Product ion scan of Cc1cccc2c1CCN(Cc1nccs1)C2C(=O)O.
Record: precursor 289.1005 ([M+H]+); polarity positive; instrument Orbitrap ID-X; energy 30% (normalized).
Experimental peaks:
98.006 10 C4H4NS+
144.081 3 C10H10N+
146.096 3 C10H12N+
160.112 5 C11H14N+
176.107 46 C11H14NO+
204.102 84 C12H14NO2+
243.095 100 C14H15N2S+
